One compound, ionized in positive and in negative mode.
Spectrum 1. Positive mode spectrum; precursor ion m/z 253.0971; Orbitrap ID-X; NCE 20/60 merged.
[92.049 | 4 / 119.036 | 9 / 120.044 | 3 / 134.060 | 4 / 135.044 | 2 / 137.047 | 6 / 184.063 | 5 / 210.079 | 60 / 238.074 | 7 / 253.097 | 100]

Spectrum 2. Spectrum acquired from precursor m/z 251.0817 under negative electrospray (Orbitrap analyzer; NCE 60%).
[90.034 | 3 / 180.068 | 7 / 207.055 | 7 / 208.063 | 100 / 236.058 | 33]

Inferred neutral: 252.0898 from 253.0971 as [M+H]+, 252.0890 from 251.0817 as [M-H]-
From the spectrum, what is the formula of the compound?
C15H12N2O2
Main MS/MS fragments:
from the [M-H]- precursor, 236.058 C14H8N2O2-, 208.063 C13H8N2O-, 207.055 C13H7N2O-
Any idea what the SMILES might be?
COc1cccc(-c2nc(=O)c3ccccc3[nH]2)c1
